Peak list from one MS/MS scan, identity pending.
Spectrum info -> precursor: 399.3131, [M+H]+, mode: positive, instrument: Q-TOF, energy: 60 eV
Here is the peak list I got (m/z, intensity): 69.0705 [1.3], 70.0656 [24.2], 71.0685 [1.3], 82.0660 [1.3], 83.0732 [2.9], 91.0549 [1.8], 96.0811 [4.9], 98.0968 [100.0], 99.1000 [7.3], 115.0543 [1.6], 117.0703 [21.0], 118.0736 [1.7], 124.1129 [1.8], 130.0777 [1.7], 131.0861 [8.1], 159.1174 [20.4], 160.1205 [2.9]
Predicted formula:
C24H38N4O
Write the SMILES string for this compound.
CC(NC(=O)NC1CCN(C2CCN(C)CC2)CC1)c1ccc2c(c1)CCCC2
